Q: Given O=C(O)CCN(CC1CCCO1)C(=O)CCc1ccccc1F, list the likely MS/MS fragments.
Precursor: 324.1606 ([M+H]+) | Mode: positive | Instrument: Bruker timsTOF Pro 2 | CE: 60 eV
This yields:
70.067 (8), 77.040 (24), 85.066 (13), 96.082 (10), 103.055 (100), 109.046 (60), 114.092 (19), 123.061 (58)
